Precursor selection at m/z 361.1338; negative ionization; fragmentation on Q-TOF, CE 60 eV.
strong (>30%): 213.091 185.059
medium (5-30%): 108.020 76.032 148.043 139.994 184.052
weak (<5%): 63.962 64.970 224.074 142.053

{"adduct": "[M-H]-", "neutral_mass": "362.1413", "formula": "C17H22N4O3S", "groups": "amide, sulfonamide, benzene ring, piperidine, pyrazole", "smiles": "CCn1nccc1NC(=O)c1ccc(S(=O)(=O)N2CCCCC2)cc1"}
